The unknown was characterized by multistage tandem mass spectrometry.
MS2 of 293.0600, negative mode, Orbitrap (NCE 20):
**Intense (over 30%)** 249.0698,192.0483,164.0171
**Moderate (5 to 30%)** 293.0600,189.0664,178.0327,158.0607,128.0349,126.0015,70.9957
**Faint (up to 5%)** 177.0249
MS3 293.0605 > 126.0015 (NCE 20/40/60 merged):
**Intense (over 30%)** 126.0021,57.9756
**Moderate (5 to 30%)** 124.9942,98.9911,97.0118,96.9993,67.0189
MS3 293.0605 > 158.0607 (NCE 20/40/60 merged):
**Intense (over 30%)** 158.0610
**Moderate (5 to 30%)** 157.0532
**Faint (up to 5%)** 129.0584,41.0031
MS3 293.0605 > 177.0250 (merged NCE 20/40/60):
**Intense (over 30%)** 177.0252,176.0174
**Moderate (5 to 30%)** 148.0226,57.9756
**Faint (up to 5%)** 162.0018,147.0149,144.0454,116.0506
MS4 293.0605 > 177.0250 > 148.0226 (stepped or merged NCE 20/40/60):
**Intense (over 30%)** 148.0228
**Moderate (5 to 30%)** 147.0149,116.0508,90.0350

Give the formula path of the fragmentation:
C13H13N2O4S- -(C8H9NO3)-> C5H4NOS-
ADDUCT: [M-H]-
FORMULA: C13H14N2O4S
SMILES: Cc1sc(-c2ccco2)nc1C(=O)N(C)C(C)C(=O)O
